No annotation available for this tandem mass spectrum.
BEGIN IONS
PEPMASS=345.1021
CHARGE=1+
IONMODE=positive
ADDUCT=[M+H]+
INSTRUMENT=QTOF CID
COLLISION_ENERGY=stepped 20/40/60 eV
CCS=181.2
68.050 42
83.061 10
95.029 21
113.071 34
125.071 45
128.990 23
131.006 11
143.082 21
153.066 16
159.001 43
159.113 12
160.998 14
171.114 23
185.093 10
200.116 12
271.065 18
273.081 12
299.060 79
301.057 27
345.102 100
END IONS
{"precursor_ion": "C15H19ClFN2O4+", "fragments": "299.060 C13H13ClFN2O3+; 171.114 C8H15N2O2+; 159.001 C7H5ClFO+; 128.990 C6H3ClF+; 125.071 C6H9N2O+; 113.071 C5H9N2O+; 95.029 C6H4F+; 68.050 C4H6N+", "formula": "C15H18ClFN2O4", "rdbe": "7", "groups": "amide; carbamate; benzene ring; piperazine; aryl fluoride; aryl chloride", "smiles": "CCOC(=O)N1CCN(C(=O)COc2ccc(F)cc2Cl)CC1", "name": "ethyl 4-[2-(2-chloro-4-fluorophenoxy)acetyl]piperazine-1-carboxylate"}
